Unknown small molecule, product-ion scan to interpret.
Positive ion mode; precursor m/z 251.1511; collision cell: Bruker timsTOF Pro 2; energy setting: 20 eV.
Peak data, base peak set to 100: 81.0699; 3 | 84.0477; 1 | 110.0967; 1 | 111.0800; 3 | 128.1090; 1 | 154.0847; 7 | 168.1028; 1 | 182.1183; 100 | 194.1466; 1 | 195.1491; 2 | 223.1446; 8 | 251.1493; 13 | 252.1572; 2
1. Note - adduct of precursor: [M+H]+
2. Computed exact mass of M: 250.1430
3. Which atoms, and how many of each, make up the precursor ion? C12H19N4O2+
4. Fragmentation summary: 182.1183 C10H16NO2+, 154.0847 C8H12NO2+, 111.0800 C7H11O+
5. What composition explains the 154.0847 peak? C8H12NO2+
6. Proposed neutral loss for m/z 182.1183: C2H3N3
7. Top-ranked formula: C12H18N4O2
8. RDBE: 6
9. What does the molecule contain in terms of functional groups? amide; pyrrolidine
10. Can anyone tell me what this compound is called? 1-{2-oxa-7-azaspiro[4.4]nonan-7-yl}-3-(1H-1,2,3-triazol-1-yl)propan-1-one
11. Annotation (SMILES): c1cn(CCC(=O)N2CCC3(CCOC3)C2)nn1
